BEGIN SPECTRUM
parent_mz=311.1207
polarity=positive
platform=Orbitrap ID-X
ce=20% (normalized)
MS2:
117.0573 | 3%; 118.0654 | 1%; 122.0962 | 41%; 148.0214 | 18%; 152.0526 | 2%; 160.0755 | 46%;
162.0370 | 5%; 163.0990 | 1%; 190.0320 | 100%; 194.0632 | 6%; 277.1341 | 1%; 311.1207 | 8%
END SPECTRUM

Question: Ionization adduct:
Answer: [M+H]+
Question: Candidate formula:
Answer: C18H18N2OS
Question: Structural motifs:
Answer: amide, thioether, benzene ring, indole
Question: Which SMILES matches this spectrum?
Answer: Cc1cc(C)cc(NC(=O)CSc2c[nH]c3ccccc23)c1
